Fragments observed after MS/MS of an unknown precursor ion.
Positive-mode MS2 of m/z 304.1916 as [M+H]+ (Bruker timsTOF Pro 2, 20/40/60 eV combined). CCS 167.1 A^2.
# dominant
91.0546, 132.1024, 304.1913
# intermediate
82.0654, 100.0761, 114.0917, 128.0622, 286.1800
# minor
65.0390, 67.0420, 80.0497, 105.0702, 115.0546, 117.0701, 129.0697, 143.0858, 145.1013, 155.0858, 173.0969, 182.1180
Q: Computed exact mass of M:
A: 303.1834
Q: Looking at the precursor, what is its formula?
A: C18H26NO3+
Q: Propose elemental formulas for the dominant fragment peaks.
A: 132.1024 C6H14NO2+; 114.0917 C6H12NO+; 100.0761 C5H10NO+; 91.0546 C7H7+; 82.0654 C5H8N+
Q: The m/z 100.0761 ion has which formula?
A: C5H10NO+
Q: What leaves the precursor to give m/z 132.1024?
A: C12H12O
Q: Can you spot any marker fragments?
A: 91.0546 = benzyl/tropylium
Q: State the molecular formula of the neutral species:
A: C18H25NO3
Q: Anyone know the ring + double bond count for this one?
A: 7
Q: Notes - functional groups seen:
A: amide; alcohol; methoxy; benzene ring; pyrrolidine
Q: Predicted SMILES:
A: COC1CC(CO)N(C(=O)CC2CC(c3ccccc3)C2)C1
